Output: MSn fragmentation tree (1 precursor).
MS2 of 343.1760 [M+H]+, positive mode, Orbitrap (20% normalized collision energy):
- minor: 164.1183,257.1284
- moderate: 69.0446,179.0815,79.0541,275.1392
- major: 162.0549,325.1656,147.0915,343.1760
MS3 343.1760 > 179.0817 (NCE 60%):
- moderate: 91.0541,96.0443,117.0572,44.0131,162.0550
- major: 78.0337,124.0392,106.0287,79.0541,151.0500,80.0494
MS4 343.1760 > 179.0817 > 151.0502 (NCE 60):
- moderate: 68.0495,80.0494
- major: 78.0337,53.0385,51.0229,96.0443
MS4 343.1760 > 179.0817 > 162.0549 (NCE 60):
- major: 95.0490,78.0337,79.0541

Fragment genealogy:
C18H23N4O3+ -(C9H12N2O)-> C9H11N2O2+ -(C2H4)-> C7H7N2O2+
C18H23N4O3+ -(C9H12N2O)-> C9H11N2O2+ -(H3N)-> C9H8NO2+
1. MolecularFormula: C18H22N4O3
2. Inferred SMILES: O=C(NC1CC(Cn2cccn2)CC1O)c1cnc2c(c1)CCCO2
